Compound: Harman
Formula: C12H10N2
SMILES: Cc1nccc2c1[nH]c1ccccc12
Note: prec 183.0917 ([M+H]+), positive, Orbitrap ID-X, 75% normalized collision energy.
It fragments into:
# Low (below 5%)
142.065 141.057 140.049 181.076 154.065
# Mid (5-30%)
183.092 [C12H11N2+] 168.068 [C11H8N2+] 182.084 [C12H10N2+]
# High (above 30% of base peak)
115.054
